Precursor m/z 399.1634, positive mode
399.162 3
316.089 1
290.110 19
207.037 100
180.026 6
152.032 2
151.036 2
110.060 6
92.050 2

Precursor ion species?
[M+H]+
Formula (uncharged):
C21H20F2N4O2
Proposed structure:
Cc1ccc(OC2CCN(C(=O)c3c[nH]nc3-c3c(F)cccc3F)CC2)nc1
Instrument:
Bruker timsTOF Pro 2
Energy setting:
20/40/60 eV combined
CCS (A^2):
186.2
